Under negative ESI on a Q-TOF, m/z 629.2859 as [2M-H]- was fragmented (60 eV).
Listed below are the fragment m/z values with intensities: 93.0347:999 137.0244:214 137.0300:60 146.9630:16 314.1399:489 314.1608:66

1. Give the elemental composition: C18H21NO4
2. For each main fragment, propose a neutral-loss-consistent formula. 314.1399 C18H20NO4-, 137.0244 C7H5O3-, 93.0347 C6H5O-
3. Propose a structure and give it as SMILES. O=C(O)c1ccc(OCCNC(=O)C2CC3CC2C2CC32)cc1
4. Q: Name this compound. 4-[2-({tricyclo[3.2.1.0,2,4]octan-6-yl}formamido)ethoxy]benzoic acid
